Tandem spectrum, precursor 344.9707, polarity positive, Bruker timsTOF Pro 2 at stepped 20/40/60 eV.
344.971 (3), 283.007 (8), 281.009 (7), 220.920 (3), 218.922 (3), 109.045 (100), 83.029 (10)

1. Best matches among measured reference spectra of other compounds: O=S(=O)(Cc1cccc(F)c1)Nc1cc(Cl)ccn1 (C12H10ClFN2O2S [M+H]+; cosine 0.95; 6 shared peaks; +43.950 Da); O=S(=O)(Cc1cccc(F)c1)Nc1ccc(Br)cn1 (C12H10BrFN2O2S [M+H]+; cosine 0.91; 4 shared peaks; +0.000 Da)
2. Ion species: [M+H]+
3. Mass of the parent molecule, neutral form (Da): 343.9630
4. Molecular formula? C12H10BrFN2O2S
5. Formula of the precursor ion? C12H11BrFN2O2S+
6. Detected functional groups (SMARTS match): sulfonamide, benzene ring, pyridine, aryl fluoride, aryl bromide
7. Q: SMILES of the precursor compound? O=S(=O)(Cc1cccc(F)c1)Nc1ncccc1Br
8. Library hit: N-(3-bromopyridin-2-yl)-1-(3-fluorophenyl)methanesulfonamide
